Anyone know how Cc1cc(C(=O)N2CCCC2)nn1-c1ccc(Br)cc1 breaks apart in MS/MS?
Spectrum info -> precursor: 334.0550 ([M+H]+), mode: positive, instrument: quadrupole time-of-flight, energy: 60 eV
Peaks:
m/z | abundance
:--- | :---
115.0420 | 100
184.0629 | 72
183.0558 | 47
143.0369 | 46
129.0575 | 35
155.0608 | 31
156.0683 | 31
88.0307 | 30
